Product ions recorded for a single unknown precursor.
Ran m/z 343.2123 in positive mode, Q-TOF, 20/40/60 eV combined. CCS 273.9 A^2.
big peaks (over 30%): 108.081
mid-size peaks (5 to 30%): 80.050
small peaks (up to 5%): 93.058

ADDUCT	[M+H]+
FORMULA	C19H26N4O2
NAME	4-(2-{[(1-ethyl-1H-pyrrol-3-yl)methyl](methyl)amino}acetamido)-N,N-dimethylbenzamide
SMILES	CCn1ccc(CN(C)CC(=O)Nc2ccc(C(=O)N(C)C)cc2)c1
